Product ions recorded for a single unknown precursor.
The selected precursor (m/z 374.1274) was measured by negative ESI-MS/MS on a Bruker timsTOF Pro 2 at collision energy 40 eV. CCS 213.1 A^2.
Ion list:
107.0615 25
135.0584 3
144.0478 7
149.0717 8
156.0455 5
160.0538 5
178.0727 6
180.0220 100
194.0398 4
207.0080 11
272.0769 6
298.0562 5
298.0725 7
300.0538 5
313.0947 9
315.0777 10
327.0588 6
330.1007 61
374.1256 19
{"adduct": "[M-H]-", "neutral_mass": "375.1350", "precursor_ion": "C19H21ClN3O3-", "fragments": "330.1007 C17H17ClN3O2-; 298.0725 C16H13ClN3O-; 194.0398 C10H9ClNO-; 180.0220 C9H7ClNO-; 156.0455 C10H6NO-; 149.0717 C8H9N2O-; 107.0615 C6H7N2-", "formula": "C19H22ClN3O3", "rdbe": "10", "groups": "amide, methoxy, benzene ring, pyrazole, aryl chloride", "smiles": "COc1cc2c(cc1Cl)CN(C(=O)c1n[nH]c3c1CC(C)OC3C)CC2"}
